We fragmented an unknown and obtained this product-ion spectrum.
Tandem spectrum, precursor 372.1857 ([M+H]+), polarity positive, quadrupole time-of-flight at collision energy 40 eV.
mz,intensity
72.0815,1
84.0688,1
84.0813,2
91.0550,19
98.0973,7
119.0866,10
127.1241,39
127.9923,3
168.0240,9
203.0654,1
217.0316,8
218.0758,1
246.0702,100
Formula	C19H25N5OS
Smiles	CCC(c1ccccc1)c1nnc(NC(=O)N2CCN(C3CC3)CC2)s1
